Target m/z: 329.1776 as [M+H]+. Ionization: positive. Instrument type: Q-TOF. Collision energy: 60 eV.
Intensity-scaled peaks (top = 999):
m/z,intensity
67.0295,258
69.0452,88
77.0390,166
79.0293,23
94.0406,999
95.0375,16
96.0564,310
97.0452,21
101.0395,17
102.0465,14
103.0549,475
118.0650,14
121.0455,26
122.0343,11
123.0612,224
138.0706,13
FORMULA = C18H21FN4O
SMILES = Nc1nccnc1C(=O)N(CCc1cccc(F)c1)C1CCCC1
